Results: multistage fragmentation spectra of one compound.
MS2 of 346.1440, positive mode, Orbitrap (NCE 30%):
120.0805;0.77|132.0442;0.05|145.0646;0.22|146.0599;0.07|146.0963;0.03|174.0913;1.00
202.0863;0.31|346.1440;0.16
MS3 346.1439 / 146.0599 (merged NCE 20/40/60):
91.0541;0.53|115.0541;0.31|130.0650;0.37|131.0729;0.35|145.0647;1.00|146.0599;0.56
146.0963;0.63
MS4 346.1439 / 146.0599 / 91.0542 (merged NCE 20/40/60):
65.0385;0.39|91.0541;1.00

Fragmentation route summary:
C22H20NO3+, minus C13H12O2 gives C9H8NO+, minus C2HNO gives C7H7+
{"adduct": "[M+H]+", "formula": "C22H19NO3", "smiles": "Cc1ccc(N2CC(C(=O)Oc3cccc4ccccc34)CC2=O)cc1", "name": "naphthalen-1-yl 1-(4-methylphenyl)-5-oxopyrrolidine-3-carboxylate"}
